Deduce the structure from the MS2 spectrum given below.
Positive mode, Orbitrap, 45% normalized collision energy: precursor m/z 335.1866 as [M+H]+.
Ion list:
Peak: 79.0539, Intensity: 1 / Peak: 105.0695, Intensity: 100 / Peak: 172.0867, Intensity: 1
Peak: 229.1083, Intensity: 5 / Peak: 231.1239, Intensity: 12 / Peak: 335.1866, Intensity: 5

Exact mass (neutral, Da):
334.1794
Precursor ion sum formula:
C20H23N4O+
Proposed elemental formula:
C20H22N4O
Record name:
N-[(4-METHYLPHENYL)METHYL]-4-(MORPHOLIN-4-YL)PHTHALAZIN-1-AMINE
Write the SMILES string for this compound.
C1COCCN1c1nnc(NCc2ccc(C)cc2)c2ccccc12
